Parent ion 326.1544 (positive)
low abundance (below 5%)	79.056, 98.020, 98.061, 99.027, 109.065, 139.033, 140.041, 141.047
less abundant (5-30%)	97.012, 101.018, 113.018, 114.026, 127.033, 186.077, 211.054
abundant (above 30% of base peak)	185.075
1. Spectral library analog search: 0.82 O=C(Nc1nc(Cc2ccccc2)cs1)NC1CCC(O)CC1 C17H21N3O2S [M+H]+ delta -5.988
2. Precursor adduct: [M+H]+
3. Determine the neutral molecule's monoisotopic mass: 325.1460
4. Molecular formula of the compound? C15H23N3O3S
5. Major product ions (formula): 211.054 C9H11N2O2S+, 185.075 C8H13N2OS+, 127.033 C5H7N2S+, 114.026 C4H6N2S+, 101.018 C3H5N2S+
6. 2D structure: CC1(NC(=O)Nc2ncc(C3CCOCC3)s2)CCCOC1
7. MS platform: Bruker timsTOF Pro 2
8. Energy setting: 60 eV
9. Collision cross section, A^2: 179.8
